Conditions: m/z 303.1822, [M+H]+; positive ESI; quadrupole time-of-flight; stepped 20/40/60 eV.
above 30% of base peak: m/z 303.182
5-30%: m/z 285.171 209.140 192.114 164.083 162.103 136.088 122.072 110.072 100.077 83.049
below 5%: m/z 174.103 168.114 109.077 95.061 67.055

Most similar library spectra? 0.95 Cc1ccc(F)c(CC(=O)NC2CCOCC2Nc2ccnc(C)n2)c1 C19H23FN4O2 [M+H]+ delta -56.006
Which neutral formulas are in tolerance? C16H22N4O2 (+2.1 ppm), C16H30OS2 (+3.7 ppm), C11H23ClN8 (+5.0 ppm); 16 CHNOPSFCl formulas within 10 ppm
Formula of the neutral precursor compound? C16H22N4O2
Exercise: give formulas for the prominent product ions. 285.171 C16H21N4O+, 209.140 C10H17N4O+, 192.114 C10H14N3O+, 164.083 C8H10N3O+, 162.103 C9H12N3+, 136.088 C7H10N3+, 122.072 C6H8N3+, 110.072 C5H8N3+
Which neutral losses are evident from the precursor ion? H2O (water) to 285.171
Connectivity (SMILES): Cc1nccc(NC2COCCC2NC(=O)C2CC=CC2)n1
